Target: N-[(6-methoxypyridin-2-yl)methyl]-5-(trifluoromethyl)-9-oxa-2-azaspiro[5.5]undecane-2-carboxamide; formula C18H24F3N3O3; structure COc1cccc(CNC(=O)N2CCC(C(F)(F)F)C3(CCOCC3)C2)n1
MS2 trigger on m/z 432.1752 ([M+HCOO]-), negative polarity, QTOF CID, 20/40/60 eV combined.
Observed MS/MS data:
strong (>30%): 386.1703 [C18H23F3N3O3-]
medium (5-30%): 163.0507 [C8H7N2O2-], 182.0977, 135.0577, 366.1660
Collision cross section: 197.7
